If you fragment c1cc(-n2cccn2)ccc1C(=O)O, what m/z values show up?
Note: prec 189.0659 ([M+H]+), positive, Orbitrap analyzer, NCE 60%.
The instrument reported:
peak_list <- data.frame(peak_mz = c(91.0545, 65.0387, 95.0494, 117.0577, 118.0655, 116.0499, 104.0498, 77.0387),
  intensity = c(100, 66, 49, 31, 22, 18, 14, 13),
  ion = c(NA, NA, "C6H7O+", NA, NA, NA, NA, "C6H5+"))
